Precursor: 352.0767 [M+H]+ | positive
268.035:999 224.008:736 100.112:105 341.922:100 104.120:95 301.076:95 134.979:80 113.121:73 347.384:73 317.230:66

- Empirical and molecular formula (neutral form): C14H18BrN5O
- Note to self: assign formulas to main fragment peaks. 268.035 C12H15BrNO+, 224.008 C10H11BrN+
- Degree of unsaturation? 8
- Give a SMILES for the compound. CC(c1nnnn1C)N1CCOC(c2cccc(Br)c2)C1
- Compound: 2-(3-bromophenyl)-4-[1-(1-methyl-1H-1,2,3,4-tetrazol-5-yl)ethyl]morpholine
- MS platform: Bruker timsTOF Pro 2
- CE: 40 eV
- CCS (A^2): 244.0
